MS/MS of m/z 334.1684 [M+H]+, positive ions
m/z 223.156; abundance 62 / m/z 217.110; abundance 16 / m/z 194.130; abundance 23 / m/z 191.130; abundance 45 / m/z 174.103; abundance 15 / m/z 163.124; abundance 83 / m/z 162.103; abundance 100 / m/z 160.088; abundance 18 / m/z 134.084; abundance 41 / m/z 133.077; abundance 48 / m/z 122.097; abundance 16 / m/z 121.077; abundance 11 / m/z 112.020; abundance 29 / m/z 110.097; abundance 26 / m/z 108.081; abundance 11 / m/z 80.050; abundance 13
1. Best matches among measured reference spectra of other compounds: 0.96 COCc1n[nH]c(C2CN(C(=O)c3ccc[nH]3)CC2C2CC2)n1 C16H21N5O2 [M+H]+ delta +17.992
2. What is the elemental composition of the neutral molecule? C16H20FN5O2
3. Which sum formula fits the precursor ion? C16H21FN5O2+
4. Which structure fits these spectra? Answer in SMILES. COCc1n[nH]c(C2CN(C(=O)c3cc(F)c[nH]3)CC2C2CC2)n1
5. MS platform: Bruker timsTOF Pro 2
6. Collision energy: 40 eV
7. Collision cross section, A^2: 179.6
